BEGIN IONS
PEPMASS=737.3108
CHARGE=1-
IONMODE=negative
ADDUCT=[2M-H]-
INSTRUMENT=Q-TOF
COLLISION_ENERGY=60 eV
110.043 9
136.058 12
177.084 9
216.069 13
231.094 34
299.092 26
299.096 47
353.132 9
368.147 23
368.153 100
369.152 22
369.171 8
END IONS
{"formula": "C19H20FN5O2", "fragments": "368.153 C19H19FN5O2-, 177.084 C10H10FN2-", "rdbe": "12", "smiles": "Cc1cc(C(=O)N2CCN(c3ccc(F)cc3)CC2)c2c(=O)[nH]n(C)c2n1"}
